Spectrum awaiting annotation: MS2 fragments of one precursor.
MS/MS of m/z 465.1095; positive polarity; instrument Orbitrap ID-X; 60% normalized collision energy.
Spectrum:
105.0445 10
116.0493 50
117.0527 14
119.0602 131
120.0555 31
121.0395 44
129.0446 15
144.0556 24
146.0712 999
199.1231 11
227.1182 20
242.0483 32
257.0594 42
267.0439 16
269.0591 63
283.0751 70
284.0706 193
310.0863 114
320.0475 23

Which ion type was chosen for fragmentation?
[M+H]+
Report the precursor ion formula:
C22H19Cl2N8+
Identify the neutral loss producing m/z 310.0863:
C6H6ClN3
Composition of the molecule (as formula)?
C22H18Cl2N8
Ring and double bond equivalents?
17
Ontology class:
Pyrimidines and pyrimidine derivatives
Moieties:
nitrile, benzene ring, pyridine, imidazole, pyrimidine, aryl chloride
Suggested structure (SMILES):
Cc1cnc(-c2cnc(NCCNc3ccc(C#N)cn3)nc2-c2ccc(Cl)cc2Cl)[nH]1
